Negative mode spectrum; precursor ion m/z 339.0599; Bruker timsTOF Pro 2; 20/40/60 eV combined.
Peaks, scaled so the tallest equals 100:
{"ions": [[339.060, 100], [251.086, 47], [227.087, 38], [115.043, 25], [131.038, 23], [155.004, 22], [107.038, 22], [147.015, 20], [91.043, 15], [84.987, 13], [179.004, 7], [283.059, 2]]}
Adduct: [M-H]-
Fragments: 227.087 C10H15N2O2S-; 147.015 C8H5NS-; 91.043 C6H5N-; 84.987 C2HN2S-
Formula: C13H16N4O3S2
Groups: amide; sulfonamide; benzene ring
Smiles: CCN(CC)S(=O)(=O)c1ccc(NC(=O)c2cnns2)cc1
